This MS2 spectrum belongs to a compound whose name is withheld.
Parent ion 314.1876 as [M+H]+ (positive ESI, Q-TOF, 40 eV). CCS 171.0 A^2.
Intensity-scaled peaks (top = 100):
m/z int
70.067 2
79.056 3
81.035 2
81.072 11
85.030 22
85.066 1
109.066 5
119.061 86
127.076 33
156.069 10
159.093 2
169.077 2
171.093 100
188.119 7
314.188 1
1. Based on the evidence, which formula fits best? C18H23N3O2
2. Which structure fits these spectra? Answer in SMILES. O=C(CCC1CCCO1)N1CCCC1c1nc2ccccc2[nH]1
